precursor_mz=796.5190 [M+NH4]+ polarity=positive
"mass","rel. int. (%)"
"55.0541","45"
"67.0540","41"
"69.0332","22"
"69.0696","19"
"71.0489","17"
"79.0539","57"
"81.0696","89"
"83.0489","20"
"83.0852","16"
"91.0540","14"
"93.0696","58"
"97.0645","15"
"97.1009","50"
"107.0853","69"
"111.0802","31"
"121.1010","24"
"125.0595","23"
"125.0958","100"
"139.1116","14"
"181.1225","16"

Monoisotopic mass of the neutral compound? 778.4867
What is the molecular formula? C43H70O12
Calculated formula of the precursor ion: C43H74NO12+
RDBE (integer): 9
Biosynthetic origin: Polyketides > Polyethers > Macrotetrolides
Identify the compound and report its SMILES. CCC1CC2CCC(O2)C(C)C(=O)OC(CC)CC2CCC(O2)C(C)C(=O)OC(CC)CC2CCC(O2)C(C)C(=O)OC(C)CC2CCC(O2)C(C)C(=O)O1
Common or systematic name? Trinactin
Instrument: Orbitrap ID-X
Collision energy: NCE 60
